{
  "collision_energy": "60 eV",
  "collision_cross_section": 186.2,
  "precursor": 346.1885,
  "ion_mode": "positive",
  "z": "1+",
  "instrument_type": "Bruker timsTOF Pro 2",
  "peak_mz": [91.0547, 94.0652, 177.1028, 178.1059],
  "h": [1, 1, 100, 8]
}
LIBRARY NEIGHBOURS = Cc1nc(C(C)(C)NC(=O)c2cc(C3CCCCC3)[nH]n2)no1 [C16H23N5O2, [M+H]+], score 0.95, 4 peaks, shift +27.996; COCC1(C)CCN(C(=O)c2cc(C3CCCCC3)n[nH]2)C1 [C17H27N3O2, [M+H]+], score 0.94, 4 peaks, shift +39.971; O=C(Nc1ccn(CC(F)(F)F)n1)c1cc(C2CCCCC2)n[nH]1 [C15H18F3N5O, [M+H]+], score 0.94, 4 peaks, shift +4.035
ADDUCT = [M+H]+
FORMULA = C17H23N5O3
FRAGMENTS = 177.1028 C10H13N2O+
SMILES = Cc1noc(C2CC(O)CN2C(=O)c2cc(C3CCCCC3)n[nH]2)n1
NAME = (3S,5R)-1-(3-cyclohexyl-1H-pyrazole-5-carbonyl)-5-(3-methyl-1,2,4-oxadiazol-5-yl)pyrrolidin-3-ol
